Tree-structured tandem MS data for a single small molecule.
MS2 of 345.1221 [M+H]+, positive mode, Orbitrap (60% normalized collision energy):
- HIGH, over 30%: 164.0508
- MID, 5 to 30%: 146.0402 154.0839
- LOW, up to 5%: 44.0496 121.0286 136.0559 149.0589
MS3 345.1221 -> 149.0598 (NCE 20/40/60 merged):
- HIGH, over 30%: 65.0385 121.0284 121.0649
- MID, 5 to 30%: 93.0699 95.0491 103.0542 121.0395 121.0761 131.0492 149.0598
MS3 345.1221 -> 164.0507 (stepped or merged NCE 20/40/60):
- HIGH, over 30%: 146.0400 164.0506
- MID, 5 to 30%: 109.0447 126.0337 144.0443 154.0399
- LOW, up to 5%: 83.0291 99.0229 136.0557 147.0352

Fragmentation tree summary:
C16H17F4N2O2+ -(C7H8F4N2)-> C9H9O2+
C16H17F4N2O2+ -(C7H10F3NO)-> C9H7FNO+
Formula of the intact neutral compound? C16H16F4N2O2
Propose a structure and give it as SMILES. O=C1Nc2ccc(F)cc2C1CC(=O)N1CCCC(C(F)(F)F)C1
